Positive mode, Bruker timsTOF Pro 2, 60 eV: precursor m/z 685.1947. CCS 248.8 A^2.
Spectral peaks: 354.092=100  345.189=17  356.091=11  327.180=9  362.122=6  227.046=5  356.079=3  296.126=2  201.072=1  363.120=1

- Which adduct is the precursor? [2M+Na]+
- What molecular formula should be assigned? C13H21N3O3S2
- Which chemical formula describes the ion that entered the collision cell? C26H42N6NaO6S4+
- Assign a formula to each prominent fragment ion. 227.046 C7H12N2NaO3S+
- Functional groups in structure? sulfonamide, urea, piperidine, thiophene
- Top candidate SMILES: Cc1ccsc1CNC(=O)NC1CCCN(S(C)(=O)=O)C1
